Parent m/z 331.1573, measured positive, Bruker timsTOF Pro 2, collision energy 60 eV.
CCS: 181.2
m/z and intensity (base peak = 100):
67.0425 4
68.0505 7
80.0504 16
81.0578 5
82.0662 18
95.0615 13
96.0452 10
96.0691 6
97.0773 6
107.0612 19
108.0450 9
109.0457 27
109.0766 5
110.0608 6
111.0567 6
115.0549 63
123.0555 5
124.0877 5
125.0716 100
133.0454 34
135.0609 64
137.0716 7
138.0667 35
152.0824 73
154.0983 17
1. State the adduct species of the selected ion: [M+H]+
2. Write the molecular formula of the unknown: C17H19FN4O2
3. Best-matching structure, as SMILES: Cn1nc(O)c2c1CN(C(=O)NC1CCc3c(F)cccc31)CC2
